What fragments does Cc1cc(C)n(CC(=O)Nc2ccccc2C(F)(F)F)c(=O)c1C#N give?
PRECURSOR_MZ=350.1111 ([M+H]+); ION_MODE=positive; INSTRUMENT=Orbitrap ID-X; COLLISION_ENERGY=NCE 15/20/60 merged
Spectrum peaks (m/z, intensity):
104.0490 , 3 [C7H6N+]
131.0599 , 5 [C8H7N2+]
133.0756 , 29 [C8H9N2+]
149.0705 , 25 [C8H9N2O+]
161.0705 , 28 [C9H9N2O+]
179.0813 , 8 [C9H11N2O2+]
189.0657 , 100 [C10H9N2O2+]
